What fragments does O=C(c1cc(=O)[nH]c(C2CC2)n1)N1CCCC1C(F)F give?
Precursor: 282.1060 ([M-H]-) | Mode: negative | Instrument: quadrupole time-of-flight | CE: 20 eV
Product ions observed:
Large [over 30%]: 282.106,262.100,242.094
Medium [5 to 30%]: 240.078,175.051
Collision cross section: 165.3
